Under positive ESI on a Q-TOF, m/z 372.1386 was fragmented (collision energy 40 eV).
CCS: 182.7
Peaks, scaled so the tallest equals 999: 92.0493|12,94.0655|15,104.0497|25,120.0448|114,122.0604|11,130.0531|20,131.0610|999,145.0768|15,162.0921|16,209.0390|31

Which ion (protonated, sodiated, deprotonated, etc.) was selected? [M+H]+. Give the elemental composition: C19H21N3O3S. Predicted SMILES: CC(C)N(C(=O)CN(c1cccc(C#N)c1)S(C)(=O)=O)c1ccccc1.
